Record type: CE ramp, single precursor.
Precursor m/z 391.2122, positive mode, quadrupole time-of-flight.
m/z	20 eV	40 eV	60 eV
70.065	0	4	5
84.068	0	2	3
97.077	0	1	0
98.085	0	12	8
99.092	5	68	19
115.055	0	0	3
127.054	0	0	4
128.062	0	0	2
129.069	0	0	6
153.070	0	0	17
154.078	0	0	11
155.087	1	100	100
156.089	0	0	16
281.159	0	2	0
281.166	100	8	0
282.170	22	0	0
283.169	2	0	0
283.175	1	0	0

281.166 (C18H21N2O+) is most intense at low collision energy but is overtaken by 155.087 (C12H11+) at high collision energy.
PRECURSOR_TYPE: [M+H]+
Assign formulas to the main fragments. 281.166 C18H21N2O+, 155.087 C12H11+, 154.078 C12H10+, 153.070 C12H9+, 99.092 C5H11N2+, 98.085 C5H10N2+
Best-fit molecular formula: C23H26N4O2
Structure, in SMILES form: CC(C(=O)N1CCN(C)C(c2nc(C3CC3)no2)C1)c1ccc2ccccc2c1
Compound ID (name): 1-[3-(3-cyclopropyl-1,2,4-oxadiazol-5-yl)-4-methylpiperazin-1-yl]-2-(naphthalen-2-yl)propan-1-one
